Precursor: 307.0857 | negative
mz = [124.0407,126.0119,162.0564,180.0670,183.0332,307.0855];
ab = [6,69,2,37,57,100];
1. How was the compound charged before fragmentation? [M-H]-
2. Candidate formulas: C15H17ClN2O3 (+0.7 ppm), C13H14ClFN6 (-7.4 ppm), C10H17FN4O4S (-8.0 ppm); 54 CHNOPSFCl formulas within 10 ppm
3. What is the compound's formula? C15H17ClN2O3
4. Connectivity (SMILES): O=C(CNC(=O)C1CC2CCC1O2)Nc1ccc(Cl)cc1
5. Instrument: Bruker timsTOF Pro 2
6. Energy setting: stepped 20/40/60 eV
7. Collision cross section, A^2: 177.8
